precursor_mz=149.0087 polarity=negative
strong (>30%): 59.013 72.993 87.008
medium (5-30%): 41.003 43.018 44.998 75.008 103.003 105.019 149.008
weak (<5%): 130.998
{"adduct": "[M-H]-", "candidate_formulas": "C4H6O6 (-3.1 ppm)", "formula": "C4H6O6", "class": "Organic oxygen compounds > Organooxygen compounds > Carbohydrates and carbohydrate conjugates", "np_class": "Fatty acids / Fatty Acids and Conjugates", "name": "Tartaric acid", "smiles": "C(O)(C(=O)O)C(O)C(=O)O", "reported_from": "Punica granatum, Vitis vinifera, Tamarindus indica, Phaseolus vulgaris, among others", "instrument": "Orbitrap ID-X", "collision_energy": "NCE 30%"}
